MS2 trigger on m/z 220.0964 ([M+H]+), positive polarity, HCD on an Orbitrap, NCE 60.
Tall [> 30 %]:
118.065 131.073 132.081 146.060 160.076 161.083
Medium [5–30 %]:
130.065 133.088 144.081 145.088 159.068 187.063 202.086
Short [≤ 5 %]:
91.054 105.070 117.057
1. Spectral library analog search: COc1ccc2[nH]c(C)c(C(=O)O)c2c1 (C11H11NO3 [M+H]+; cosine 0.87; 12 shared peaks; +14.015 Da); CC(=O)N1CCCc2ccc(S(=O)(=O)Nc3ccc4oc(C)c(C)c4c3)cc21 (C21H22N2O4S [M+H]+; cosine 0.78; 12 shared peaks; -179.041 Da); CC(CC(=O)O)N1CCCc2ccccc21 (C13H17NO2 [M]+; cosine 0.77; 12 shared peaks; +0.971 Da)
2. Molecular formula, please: C12H13NO3
3. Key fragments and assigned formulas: 161.083 C10H11NO+, 146.060 C9H8NO+, 132.081 C9H10N+
4. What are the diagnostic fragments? 130.065 = indolylmethyl (quinolinium)
5. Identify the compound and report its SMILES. COc1ccc2c(c1)c(C(=O)O)c(C)n2C
